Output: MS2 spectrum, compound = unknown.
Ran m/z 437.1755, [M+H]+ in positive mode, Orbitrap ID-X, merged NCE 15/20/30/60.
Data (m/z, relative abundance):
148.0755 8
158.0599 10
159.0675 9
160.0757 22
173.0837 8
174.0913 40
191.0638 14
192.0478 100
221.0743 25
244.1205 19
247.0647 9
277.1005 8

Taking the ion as [M+H]+, the neutral mass is 437.1755 - 1.0073 = 436.1682 Da.
Elemental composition C22H24N6O2S (+0.2 ppm, RDBE 14), picked from 102 formulas within 5 ppm.
MS2 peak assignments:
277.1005 C14H17N2O2S+, loss of C8H8N4
247.0647 C11H11N4OS+, loss of C11H14N2O
174.0913 C11H12NO+, loss of C11H13N5OS
173.0837 C11H11NO+, loss of C11H14N5OS
160.0757 C10H10NO+, loss of C12H15N5OS
158.0599 C10H8NO+, loss of C12H17N5OS
148.0755 C9H10NO+, loss of C13H15N5OS
Cleavage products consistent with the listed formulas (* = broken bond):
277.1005 *SC(C)C(=O)NCCc1c[nH]c2cc(OC)ccc12
247.0647 *C(=O)C(C)Sc1nnnn1-c1cccc(C)c1
174.0913 *CCc1c[nH]c2cc(OC)ccc12
173.0837 *CCc1c[nH]c2cc(OC)ccc12
The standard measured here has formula C22H24N6O2S and structure COc1ccc2c(CCNC(=O)C(C)Sc3nnnn3-c3cccc(C)c3)c[nH]c2c1.
Stereo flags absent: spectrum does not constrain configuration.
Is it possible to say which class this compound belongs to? Azoles / Tetrazoles
